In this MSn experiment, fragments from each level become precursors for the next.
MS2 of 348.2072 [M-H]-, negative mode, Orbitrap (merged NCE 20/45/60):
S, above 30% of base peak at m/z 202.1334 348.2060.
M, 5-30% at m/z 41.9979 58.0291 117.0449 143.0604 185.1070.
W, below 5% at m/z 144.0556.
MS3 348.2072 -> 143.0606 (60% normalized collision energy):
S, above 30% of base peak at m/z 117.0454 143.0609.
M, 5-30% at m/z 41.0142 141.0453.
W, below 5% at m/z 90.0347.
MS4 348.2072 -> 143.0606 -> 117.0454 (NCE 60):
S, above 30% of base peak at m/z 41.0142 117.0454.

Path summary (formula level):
C22H26N3O- -(C13H19NO)-> C9H7N2- -(C2H2)-> C7H5N2-
1. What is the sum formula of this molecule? C22H27N3O
2. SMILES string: CC(C)CC(NC(=O)CCCc1ccccc1)c1nc2ccccc2[nH]1
